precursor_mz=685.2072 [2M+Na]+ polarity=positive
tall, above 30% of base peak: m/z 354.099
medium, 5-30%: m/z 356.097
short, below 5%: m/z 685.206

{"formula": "C17H18ClN3O2", "rdbe": "10", "instrument": "Bruker timsTOF Pro 2", "collision_energy": "20 eV", "ccs": "252.4"}
